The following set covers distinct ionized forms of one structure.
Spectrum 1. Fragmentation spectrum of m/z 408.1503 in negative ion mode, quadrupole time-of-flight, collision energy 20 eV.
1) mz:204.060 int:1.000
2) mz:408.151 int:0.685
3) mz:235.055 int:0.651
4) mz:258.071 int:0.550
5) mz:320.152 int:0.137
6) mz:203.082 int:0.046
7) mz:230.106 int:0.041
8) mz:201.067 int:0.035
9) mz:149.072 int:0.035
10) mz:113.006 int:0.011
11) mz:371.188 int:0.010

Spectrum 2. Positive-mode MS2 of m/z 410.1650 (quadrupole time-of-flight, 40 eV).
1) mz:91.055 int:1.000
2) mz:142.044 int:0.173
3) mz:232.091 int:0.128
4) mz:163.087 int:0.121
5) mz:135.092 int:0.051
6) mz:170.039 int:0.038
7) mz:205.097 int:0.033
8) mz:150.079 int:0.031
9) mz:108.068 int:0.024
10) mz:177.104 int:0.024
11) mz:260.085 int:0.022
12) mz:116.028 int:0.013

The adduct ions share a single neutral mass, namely 409.1576 from 408.1503 as [M-H]-; 409.1577 from 410.1650 as [M+H]+.
Assigned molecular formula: C21H23N5O2S. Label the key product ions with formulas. from the [M+H]+ precursor, 232.091 C12H14N3S+, 163.087 C9H11N2O+, 142.044 C5H8N3S+, 135.092 C8H11N2+, 91.055 C7H7+. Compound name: 2-[(4-benzyl-5-methyl-4H-1,2,4-triazol-3-yl)sulfanyl]-N-(4-acetamidophenyl)propanamide. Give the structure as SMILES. CC(=O)Nc1ccc(NC(=O)C(C)Sc2nnc(C)n2Cc2ccccc2)cc1.
